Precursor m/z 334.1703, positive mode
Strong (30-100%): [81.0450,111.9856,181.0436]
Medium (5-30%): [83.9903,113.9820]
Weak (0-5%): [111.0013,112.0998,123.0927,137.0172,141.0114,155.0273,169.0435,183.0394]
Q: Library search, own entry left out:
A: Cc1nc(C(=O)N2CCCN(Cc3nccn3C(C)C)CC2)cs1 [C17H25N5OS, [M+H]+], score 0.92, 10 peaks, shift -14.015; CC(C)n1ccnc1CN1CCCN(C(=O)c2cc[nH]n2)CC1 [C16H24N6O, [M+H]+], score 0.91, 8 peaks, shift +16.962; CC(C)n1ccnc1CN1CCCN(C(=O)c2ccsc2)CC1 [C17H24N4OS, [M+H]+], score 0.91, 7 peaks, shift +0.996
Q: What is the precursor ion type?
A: [M+H]+
Q: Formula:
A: C16H23N5OS
Q: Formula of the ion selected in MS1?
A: C16H24N5OS+
Q: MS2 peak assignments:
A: 181.0436 C8H9N2OS+, 169.0435 C7H9N2OS+, 141.0114 C5H5N2OS+, 123.0927 C7H11N2+, 111.9856 C4H2NOS+, 83.9903 C3H2NS+, 81.0450 C4H5N2+
Q: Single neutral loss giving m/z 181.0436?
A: C8H15N3
Q: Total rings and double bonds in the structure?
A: 8
Q: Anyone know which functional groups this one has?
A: amide; tertiary amine; imidazole; thiazole
Q: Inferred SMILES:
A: CC(C)n1ccnc1CN1CCCN(C(=O)c2cscn2)CC1
Q: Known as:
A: 1-{[1-(propan-2-yl)-1H-imidazol-2-yl]methyl}-4-(1,3-thiazole-4-carbonyl)-1,4-diazepane
Q: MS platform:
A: Bruker timsTOF Pro 2
Q: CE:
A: 60 eV
Q: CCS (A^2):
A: 176.4
